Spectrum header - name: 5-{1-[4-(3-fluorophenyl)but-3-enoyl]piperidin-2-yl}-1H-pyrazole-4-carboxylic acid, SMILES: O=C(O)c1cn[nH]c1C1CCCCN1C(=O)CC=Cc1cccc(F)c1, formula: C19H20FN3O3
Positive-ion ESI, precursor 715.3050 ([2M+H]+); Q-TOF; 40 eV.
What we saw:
358.156/1.000 C19H21FN3O3+; 196.109/0.183; 178.098/0.140 C9H12N3O+; 340.146/0.099 C19H19FN3O2+
